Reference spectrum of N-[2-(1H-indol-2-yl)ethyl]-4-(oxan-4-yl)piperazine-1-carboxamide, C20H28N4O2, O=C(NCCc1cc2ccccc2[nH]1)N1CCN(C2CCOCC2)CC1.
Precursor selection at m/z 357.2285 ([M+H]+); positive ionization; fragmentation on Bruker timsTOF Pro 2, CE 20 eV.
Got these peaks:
dominant, >30%: m/z 171.150 [C9H19N2O+]
intermediate, 5-30%: m/z 144.082 [C10H10N+],187.088 [C11H11N2O+]
minor, <5%: m/z 357.229 [C20H29N4O2+]
Collision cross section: 249.1
